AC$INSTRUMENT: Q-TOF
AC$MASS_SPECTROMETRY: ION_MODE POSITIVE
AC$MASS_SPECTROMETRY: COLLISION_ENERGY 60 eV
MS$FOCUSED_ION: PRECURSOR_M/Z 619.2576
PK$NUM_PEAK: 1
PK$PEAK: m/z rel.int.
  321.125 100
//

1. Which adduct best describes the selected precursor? [2M+Na]+
2. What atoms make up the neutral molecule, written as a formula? C14H22N2O3S
